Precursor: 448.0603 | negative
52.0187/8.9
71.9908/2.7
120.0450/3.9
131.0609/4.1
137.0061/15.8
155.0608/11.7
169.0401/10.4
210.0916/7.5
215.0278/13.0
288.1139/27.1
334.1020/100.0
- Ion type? [M-H]-
- What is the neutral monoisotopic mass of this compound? 449.0679
- Which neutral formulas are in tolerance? C31H12FNS (+0.3 ppm), C20H17F2N3O3S2 (-0.8 ppm), C12H19ClF3N7O2S2 (-1.4 ppm), C10H23F3N3O7PS2 (+1.9 ppm), C28H13F2NOS (-2.3 ppm); 168 CHNOPSFCl formulas within 5 ppm
- Empirical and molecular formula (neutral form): C20H17F2N3O3S2
- Formula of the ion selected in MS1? C20H16F2N3O3S2-
- Major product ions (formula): 334.1020 C19H16N3OS-, 288.1139 C18H14N3O-, 155.0608 C10H7N2-
- Determine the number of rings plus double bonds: 13
- Molecular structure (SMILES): Cc1ccc(-n2nc3c(c2NC(=O)c2ccccc2S(=O)(=O)C(F)F)CSC3)cc1
- MS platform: Orbitrap ID-X
- CE: 60% (normalized)
